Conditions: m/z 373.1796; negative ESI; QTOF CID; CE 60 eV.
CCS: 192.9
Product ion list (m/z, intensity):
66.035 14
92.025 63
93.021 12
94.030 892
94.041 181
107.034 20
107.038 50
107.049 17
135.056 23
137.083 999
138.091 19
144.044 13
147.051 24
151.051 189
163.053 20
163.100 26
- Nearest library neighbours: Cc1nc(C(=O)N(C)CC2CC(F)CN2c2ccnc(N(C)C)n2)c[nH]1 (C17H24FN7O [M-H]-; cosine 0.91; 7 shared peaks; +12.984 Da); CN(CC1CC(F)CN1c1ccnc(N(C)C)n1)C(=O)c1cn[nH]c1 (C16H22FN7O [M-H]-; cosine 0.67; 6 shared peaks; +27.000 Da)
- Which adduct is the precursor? [M-H]-
- Neutral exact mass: 374.1867
- Assigned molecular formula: C18H23FN6O2
- functional_groups: amide; pyridine; pyrrolidine; pyrimidine
- Proposed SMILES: CN(CC1CC(F)CN1c1ccnc(N(C)C)n1)C(=O)c1ncccc1O
